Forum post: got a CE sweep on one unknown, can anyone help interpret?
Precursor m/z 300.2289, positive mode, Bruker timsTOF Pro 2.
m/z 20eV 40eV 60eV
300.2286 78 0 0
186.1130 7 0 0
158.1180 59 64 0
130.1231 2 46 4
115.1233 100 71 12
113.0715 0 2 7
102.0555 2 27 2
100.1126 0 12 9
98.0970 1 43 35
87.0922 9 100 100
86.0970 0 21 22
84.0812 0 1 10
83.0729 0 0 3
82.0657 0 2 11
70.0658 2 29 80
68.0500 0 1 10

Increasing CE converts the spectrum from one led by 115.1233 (C6H15N2+) to one led by 87.0922 (C4H11N2+).
{"adduct": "[M+H]+", "fragments": "158.1180 C8H16NO2+; 130.1231 C7H16NO+; 115.1233 C6H15N2+; 102.0555 C4H8NO2+; 100.1126 C6H14N+; 98.0970 C6H12N+; 87.0922 C4H11N2+; 86.0970 C5H12N+", "formula": "C15H29N3O3", "smiles": "COCC(=O)NC(CC(C)C)C(=O)N1CCC(N(C)C)C1"}
